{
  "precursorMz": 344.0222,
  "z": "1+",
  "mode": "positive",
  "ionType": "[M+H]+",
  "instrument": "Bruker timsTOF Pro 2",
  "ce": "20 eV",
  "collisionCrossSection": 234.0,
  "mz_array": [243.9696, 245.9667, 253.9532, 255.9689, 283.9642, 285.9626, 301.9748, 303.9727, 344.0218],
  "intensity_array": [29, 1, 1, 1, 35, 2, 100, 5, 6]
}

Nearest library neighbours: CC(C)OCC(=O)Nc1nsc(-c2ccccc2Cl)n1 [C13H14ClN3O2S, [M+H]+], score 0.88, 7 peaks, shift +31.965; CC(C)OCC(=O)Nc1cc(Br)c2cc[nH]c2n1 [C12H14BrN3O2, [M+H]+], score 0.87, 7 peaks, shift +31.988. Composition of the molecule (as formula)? C10H13BrF3N3O2. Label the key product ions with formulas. 301.9748 C7H8BrF3N3O2+; 283.9642 C7H6BrF3N3O+; 243.9696 C5H6BrF3N3+. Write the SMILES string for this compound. Brc1cn(CC(F)(F)F)nc1NC(=O)COC(C)C.
